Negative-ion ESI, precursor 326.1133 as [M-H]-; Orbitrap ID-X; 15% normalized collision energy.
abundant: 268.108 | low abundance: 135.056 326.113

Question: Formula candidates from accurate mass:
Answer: C7H18ClF4N7O (+2.5 ppm), C15H16F3N3O2 (+3.4 ppm), C17H17N3O4 (-4.1 ppm); 27 CHNOPSFCl formulas within 5 ppm
Question: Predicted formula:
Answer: C17H17N3O4
Question: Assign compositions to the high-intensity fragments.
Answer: 268.108 C15H14N3O2-
Question: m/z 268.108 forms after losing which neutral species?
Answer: C2H2O2
Question: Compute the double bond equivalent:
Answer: 11
Question: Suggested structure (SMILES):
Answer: Cc1ccc(NC(=O)NN=Cc2ccc(OCC(=O)O)cc2)cc1
